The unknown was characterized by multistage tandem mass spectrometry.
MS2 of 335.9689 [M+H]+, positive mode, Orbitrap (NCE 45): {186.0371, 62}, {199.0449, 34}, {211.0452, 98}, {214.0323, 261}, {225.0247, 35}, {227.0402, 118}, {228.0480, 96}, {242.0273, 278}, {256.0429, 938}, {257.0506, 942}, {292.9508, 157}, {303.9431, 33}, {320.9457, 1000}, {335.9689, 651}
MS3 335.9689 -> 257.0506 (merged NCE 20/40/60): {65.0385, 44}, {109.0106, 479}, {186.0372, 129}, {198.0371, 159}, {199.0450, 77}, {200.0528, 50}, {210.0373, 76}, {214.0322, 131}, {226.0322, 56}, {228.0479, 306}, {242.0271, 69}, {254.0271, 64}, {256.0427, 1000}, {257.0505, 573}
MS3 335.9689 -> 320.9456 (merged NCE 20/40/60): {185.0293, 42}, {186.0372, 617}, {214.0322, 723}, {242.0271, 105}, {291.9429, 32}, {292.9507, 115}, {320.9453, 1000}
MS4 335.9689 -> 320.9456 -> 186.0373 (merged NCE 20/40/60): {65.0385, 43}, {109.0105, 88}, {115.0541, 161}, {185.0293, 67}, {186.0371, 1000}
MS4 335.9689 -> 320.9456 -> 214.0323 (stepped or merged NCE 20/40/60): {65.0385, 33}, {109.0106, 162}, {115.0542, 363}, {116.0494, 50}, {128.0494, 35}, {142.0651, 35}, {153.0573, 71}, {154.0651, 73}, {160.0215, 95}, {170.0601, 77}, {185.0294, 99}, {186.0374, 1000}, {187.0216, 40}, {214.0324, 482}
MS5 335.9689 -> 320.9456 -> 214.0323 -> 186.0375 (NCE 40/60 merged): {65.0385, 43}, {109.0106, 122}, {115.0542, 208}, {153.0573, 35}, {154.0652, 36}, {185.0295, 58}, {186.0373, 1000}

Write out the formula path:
C14H11BrNO2S+ -(Br)-> C14H11NO2S+
C14H11BrNO2S+ -(CH3)-> C13H8BrNO2S+ -(CBrO)-> C12H8NOS+ -(CO)-> C11H8NS+
formula: C14H10BrNO2S
smiles: c1(-c2nc3ccccc3s2)cc(Br)c(O)c(OC)c1
